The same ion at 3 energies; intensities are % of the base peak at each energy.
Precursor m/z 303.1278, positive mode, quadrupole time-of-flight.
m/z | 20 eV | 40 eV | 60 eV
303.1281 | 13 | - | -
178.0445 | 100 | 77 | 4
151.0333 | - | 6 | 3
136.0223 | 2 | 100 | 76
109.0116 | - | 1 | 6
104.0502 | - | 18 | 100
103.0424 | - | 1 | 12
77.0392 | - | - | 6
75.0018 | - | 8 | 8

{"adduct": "[M+H]+", "formula": "C15H18N4OS", "smiles": "O=C(Nc1nc(-c2ccccc2)ns1)NC1CCCCC1"}
